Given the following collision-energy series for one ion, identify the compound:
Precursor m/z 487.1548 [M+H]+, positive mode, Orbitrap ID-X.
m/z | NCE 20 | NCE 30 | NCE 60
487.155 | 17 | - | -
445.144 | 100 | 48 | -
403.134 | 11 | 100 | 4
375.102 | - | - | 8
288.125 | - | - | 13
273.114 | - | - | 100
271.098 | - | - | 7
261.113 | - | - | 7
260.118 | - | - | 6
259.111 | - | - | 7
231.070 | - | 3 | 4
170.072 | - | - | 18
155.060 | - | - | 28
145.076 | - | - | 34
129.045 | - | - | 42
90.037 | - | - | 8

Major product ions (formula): 445.144 C23H21N6O2S+; 403.134 C21H19N6OS+; 155.060 C10H7N2+; 145.076 C9H9N2+. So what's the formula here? C25H22N6O3S. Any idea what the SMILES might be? CCSc1nnc2c(n1)OC(c1cn(C(C)=O)nc1-c1ccccc1)N(C(C)=O)c1ccccc1-2.
